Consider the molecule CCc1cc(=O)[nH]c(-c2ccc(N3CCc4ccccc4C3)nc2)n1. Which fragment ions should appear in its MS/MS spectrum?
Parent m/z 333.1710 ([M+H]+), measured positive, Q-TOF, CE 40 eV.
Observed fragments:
strong (>30%): 229.1091
medium (5-30%): 333.1711 236.1191 91.0541 117.0702 200.0828 98.0599 105.0700
weak (<5%): 331.1548 115.0548 202.0975 217.1079
CCS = 187.3
